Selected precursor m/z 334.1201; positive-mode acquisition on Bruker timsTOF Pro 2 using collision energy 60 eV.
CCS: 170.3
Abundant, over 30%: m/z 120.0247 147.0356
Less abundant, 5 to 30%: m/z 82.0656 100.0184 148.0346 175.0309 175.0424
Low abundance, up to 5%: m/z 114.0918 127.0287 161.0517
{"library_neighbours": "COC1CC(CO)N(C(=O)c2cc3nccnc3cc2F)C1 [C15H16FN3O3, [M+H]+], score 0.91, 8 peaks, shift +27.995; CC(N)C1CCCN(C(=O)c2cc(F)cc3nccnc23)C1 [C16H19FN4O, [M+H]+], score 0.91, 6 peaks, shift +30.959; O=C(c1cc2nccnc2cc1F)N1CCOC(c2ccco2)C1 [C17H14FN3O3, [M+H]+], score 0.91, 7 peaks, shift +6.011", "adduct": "[M+H]+", "formula": "C16H16FN3O4", "smiles": "O=C(c1cc(F)cc2nccnc12)N1CCCC1(COC)C(=O)O"}
